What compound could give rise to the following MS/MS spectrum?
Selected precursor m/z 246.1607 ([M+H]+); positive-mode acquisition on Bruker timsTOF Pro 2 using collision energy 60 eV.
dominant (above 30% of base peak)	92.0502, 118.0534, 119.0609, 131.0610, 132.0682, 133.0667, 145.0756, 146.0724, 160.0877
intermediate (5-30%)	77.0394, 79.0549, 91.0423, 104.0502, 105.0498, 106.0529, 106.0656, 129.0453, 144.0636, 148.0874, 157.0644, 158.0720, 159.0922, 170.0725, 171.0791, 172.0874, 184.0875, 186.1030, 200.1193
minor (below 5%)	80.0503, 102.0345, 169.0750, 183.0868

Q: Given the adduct [M+H]+, what is the neutral mass? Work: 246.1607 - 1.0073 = 245.1534 Da.
10 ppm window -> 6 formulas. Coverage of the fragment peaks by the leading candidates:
C11H20FN3O2 -2.2 ppm, 11%
C14H19N3O +2.5 ppm, 80%
C13H24ClNO -5.0 ppm, 10%
C7H16FN9 +8.8 ppm, 74%
Consensus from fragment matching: C14H19N3O (+2.5 ppm error, RDBE 7).
Product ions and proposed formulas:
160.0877 C9H10N3+, loss of C5H10O
146.0724 C8H8N3+, loss of C6H12O
145.0756 C9H9N2+, loss of C5H11NO
132.0682 C8H8N2+, loss of C6H12NO
131.0610 C8H7N2+, loss of C6H13NO
119.0609 C7H7N2+, loss of C7H13NO
118.0534 C7H6N2+, loss of C7H14NO
Structure: Cn1c(N2CCC(CO)CC2)nc2ccccc21 (C14H19N3O).
